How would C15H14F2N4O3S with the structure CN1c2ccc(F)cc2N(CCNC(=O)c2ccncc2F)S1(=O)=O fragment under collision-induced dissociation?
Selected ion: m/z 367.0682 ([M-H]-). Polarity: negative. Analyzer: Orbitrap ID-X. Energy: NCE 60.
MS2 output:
91.0298, 10 / 102.0220, 9 / 117.0456, 11 / 122.0282, 16 / 135.0361, 83 / 137.0517, 4 / 185.9901, 63 / 201.0136, 100.
